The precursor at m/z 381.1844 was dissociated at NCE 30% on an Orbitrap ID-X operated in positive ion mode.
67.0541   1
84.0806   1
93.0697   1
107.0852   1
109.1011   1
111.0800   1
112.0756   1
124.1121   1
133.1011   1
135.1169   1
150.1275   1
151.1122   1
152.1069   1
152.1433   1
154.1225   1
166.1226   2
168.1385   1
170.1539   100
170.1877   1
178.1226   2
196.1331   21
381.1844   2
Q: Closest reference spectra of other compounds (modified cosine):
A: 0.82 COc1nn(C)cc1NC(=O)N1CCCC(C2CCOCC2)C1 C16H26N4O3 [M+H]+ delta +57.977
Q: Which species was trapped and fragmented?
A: [M+H]+
Q: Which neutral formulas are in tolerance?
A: C13H27F3N2O7 (+0.2 ppm), C19H28N2O4S (+0.4 ppm), C9H24ClF3N10O (-1.0 ppm), C27H24O2 (-1.3 ppm), C16H26F2N2O6 (+3.2 ppm); 40 CHNOPSFCl formulas within 5 ppm
Q: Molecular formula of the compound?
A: C19H28N2O4S
Q: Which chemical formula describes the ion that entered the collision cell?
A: C19H29N2O4S+
Q: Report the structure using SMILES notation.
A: C1CN(C(=O)NCc2ccc(S(C)(=O)=O)cc2)CCC1C1CCOCC1
